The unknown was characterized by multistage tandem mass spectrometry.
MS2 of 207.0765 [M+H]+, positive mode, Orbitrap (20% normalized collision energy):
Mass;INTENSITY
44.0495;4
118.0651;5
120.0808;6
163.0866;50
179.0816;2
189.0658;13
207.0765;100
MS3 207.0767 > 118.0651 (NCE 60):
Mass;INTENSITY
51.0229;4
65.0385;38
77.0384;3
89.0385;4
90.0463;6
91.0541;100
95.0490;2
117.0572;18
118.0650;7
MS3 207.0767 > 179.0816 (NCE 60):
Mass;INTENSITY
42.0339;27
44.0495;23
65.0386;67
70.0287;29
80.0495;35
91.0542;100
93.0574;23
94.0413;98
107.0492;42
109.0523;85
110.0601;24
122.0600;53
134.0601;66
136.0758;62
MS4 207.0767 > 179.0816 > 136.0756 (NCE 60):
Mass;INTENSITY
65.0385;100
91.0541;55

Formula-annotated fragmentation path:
C10H11N2O3+ -(C2H3NO3)-> C8H8N+
C10H11N2O3+ -(CO)-> C9H11N2O2+ -(CHNO)-> C8H10NO+
{"formula": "C10H10N2O3", "smiles": "O=C(O)c1ccc(N2CCNC2=O)cc1", "name": "4-(2-oxoimidazolidin-1-yl)benzoic acid"}
